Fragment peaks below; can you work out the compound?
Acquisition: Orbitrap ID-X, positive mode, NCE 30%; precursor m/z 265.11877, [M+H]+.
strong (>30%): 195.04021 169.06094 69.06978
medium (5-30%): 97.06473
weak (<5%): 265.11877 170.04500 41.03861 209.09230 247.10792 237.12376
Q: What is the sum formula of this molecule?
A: C13H16N2O4
Q: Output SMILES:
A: CC(C(=O)Nc1ncc(C(=O)OC)cc1O)C1CC1
